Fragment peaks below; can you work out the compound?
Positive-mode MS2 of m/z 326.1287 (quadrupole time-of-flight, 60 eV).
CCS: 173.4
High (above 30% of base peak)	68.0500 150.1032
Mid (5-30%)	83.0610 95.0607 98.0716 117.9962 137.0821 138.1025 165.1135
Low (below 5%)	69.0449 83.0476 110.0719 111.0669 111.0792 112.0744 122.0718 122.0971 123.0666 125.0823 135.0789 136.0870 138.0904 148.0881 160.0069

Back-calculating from [M+H]+, 326.1287 - 1.0073 yields a neutral mass of 325.1214 Da.
45 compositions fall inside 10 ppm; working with C13H19N5O3S (+1.7 ppm; RDBE 7).
Sub-formulas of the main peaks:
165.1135 C8H13N4+, loss of C5H7NO3S
150.1032 C8H12N3+, loss of C5H8N2O3S
138.1025 C7H12N3+, loss of C6H8N2O3S
137.0821 C6H9N4+, loss of C7H11NO3S
117.9962 C3H4NO2S+, loss of C10H16N4O
110.0719 C5H8N3+, loss of C8H12N2O3S
98.0716 C4H8N3+, loss of C9H12N2O3S
95.0607 C5H7N2+, loss of C8H13N3O3S
68.0500 C4H6N+, loss of C9H14N4O3S
For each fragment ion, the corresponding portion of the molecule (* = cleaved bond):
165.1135 *NC1CCCn2nc(CC)nc21
150.1032 *C1CCCn2nc(CC)nc21
138.1025 *CCCn1nc(CC)nc1*
137.0821 *NC1CCCn2nc(*)nc21
Compound: CCc1nc2n(n1)CCCC2NS(=O)(=O)c1c(C)noc1C; Formula: C13H19N5O3S
